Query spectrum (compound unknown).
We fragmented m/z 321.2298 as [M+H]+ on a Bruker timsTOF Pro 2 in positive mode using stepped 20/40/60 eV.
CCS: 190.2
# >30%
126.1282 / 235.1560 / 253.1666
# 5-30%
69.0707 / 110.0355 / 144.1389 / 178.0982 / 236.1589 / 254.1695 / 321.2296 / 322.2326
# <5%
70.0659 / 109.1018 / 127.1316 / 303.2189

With [M+H]+ as the ion type, we get M = 321.2298 - 1.0073 = 320.2225.
We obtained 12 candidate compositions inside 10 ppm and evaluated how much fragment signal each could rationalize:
C17H28N4O2 +4.1 ppm, 86%
C17H36OS2 +5.5 ppm, 54%
C12H29ClN8 +6.7 ppm, 30%
C10H25FN10O +8.9 ppm, 40%
The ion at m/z 126.1282 discriminates the candidates: C17H28N4O2 gives C8H16N+, while C17H36OS2 offers no subformula.
Taking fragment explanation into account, C17H28N4O2 ranks highest (+4.1 ppm; RDBE 6).
MS2 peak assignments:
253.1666 C12H21N4O2+, loss of C5H8
235.1560 C12H19N4O+, loss of C5H10O
178.0982 C9H12N3O+, loss of C8H17NO
126.1282 C8H16N+, loss of C9H13N3O2
110.0355 C4H4N3O+, loss of C13H25NO
Rough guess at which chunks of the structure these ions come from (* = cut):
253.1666 *n1cc(NC(=O)N2CC(C)(C)OC(C)(C)C2)cn1
178.0982 *C(=O)Nc1cnn(C(C)C2CC2)c1
110.0355 *C(=O)Nc1cnn(*)c1
Compound: CC(C1CC1)n1cc(NC(=O)N2CC(C)(C)OC(C)(C)C2)cn1; Formula: C17H28N4O2
